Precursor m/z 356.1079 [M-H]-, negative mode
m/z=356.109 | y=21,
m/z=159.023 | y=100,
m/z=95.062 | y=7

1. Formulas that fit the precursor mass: C26H15NO (-0.5 ppm), C14H22ClF2NO5 (-0.8 ppm), C18H19N3O3S (+1.3 ppm), C17H21ClFNO4 (+2.4 ppm), C15H17F6NO2 (-3.3 ppm); 86 CHNOPSFCl formulas within 10 ppm
2. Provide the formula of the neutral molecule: C18H19N3O3S
3. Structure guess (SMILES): CCn1cc(S(=O)(=O)Nc2cc(Cc3ccccc3)ccc2O)cn1
4. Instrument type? Bruker timsTOF Pro 2
5. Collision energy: 20 eV
6. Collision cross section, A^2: 183.0
